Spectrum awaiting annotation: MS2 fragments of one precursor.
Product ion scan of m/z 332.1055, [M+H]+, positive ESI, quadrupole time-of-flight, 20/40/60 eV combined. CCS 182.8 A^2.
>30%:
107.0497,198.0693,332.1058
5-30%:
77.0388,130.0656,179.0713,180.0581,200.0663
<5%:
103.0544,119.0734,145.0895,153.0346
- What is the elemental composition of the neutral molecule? C18H18ClNO3
- Canonical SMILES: O=C(Cc1ccc(O)cc1)N1CCOC(c2ccc(Cl)cc2)C1
- Which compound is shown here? 1-[2-(4-chlorophenyl)morpholin-4-yl]-2-(4-hydroxyphenyl)ethan-1-one
